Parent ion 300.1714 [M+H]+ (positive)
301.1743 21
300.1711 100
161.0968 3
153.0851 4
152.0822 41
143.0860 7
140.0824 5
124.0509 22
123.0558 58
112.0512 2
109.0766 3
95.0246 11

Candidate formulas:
C10H21N9S (+0.2 ppm), C9H23ClFN7O (+1.5 ppm), C17H21N3O2 (+2.5 ppm), C16H26ClNO2 (-3.6 ppm), C10H26FN5S2 (+9.2 ppm); 22 CHNOPSFCl formulas within 10 ppm
Formula:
C17H21N3O2
Major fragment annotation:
152.0822 C7H10N3O+; 143.0860 C11H11+; 124.0509 C5H6N3O+; 123.0558 C6H7N2O+; 95.0246 C4H3N2O+
Suggested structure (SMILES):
CCn1nccc1C(=O)NCC1CCOC1c1ccccc1
MS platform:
Bruker timsTOF Pro 2
Which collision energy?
20 eV
Collision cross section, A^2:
172.7
